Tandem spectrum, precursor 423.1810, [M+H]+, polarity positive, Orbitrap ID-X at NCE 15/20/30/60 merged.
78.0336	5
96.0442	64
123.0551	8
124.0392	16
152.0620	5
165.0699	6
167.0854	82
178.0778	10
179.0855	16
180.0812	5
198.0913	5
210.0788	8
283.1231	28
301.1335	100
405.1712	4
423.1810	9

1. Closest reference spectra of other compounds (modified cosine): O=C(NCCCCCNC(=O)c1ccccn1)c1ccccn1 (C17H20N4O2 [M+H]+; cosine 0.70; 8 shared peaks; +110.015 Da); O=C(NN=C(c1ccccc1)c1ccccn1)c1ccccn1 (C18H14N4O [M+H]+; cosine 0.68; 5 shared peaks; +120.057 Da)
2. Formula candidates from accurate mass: C17H34Cl2F2N2OS (+0.1 ppm), C26H22N4O2 (-1.3 ppm), C16H28FN4O6P (+1.6 ppm), C20H27ClN4O4 (+3.9 ppm); 84 CHNOPSFCl formulas within 5 ppm
3. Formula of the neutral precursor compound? C26H22N4O2
4. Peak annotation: 405.1712 C26H21N4O+; 301.1335 C20H17N2O+; 283.1231 C20H15N2+; 210.0788 C13H10N2O+; 179.0855 C14H11+; 178.0778 C14H10+; 123.0551 C6H7N2O+; 78.0336 C5H4N+
5. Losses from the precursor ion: H2O (water) to 405.1712
6. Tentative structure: O=C(NC(c1ccccc1)C(NC(=O)c1ccccn1)c1ccccc1)c1ccccn1
